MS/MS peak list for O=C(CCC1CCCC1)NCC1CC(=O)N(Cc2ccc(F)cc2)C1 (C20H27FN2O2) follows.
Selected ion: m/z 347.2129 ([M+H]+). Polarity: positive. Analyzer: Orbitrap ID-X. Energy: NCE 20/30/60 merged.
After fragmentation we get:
tall (> 30 %): 109.0445 [C7H6F+]	223.1243 [C12H16FN2O+]. medium (5–30 %): 79.0539 [C6H7+]	347.2126 [C20H28FN2O2+]. short (≤ 5 %): 55.0540 [C4H7+]	107.0852 [C8H11+].
